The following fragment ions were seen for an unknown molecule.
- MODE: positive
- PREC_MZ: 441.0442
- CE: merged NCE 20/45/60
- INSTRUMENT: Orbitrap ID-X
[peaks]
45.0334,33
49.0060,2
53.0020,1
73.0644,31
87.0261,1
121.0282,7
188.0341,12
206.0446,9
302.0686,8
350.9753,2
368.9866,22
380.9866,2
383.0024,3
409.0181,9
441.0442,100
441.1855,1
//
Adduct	[M+H]+
Neutral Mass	440.0372
Formula	C21H17BrN2O4
Groups	methoxy; benzene ring; pyrimidine; aryl bromide
Smiles	COCCCn1c(-c2ccc(Br)cc2)nc2oc3ccccc3c(=O)c2c1=O
